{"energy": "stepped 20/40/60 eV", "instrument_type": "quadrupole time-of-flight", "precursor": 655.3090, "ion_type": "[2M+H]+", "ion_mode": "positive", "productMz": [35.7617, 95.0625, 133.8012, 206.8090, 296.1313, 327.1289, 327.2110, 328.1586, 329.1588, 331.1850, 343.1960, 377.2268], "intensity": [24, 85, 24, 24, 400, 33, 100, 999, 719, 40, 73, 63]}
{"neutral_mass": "327.1504", "formula": "C16H25NO4S", "smiles": "COC1CCCCC1NCc1ccc(S(=O)(=O)CCO)cc1"}
